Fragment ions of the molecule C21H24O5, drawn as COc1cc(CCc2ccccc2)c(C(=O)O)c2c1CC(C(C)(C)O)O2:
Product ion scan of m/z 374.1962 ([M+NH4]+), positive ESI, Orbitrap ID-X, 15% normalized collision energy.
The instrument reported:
321.149:6[C21H21O3+] 339.159:100[C21H23O4+] 357.171:9[C21H25O5+]
